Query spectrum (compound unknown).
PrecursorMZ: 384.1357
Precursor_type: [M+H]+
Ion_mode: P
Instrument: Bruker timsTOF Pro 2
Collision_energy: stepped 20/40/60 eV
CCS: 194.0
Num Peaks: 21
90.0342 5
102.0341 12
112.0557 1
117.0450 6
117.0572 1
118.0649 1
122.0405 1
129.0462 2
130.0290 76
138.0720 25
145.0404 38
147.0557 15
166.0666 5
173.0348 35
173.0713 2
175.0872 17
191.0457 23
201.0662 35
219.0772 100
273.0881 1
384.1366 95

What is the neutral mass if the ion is [M+H]+? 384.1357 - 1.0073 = 383.1284 Da.
Of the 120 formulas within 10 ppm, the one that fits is C20H18FN3O4 (+0.8 ppm, RDBE 13).
The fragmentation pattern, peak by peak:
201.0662 C11H9N2O2+, loss of C9H10FNO2
173.0348 C9H5N2O2+, loss of C11H14FNO2
147.0557 C8H7N2O+, loss of C12H12FNO3
138.0720 C8H9FN+, loss of C12H10N2O4
130.0290 C8H4NO+, loss of C12H15FN2O3
Which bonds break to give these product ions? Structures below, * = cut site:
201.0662 *C(=O)c1nn(CC)c(=O)c2ccccc12
173.0348 *C(=O)c1nn(*)c(=O)c2ccccc12
147.0557 *c1nn(*)c(=O)c2ccccc12
Identified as 1-[(2-fluorophenyl)carbamoyl]ethyl 3-ethyl-4-oxo-3,4-dihydrophthalazine-1-carboxylate (C20H18FN3O4); SMILES: C(C)(OC(=O)c1nn(CC)c(=O)c2ccccc12)C(=O)Nc1ccccc1F
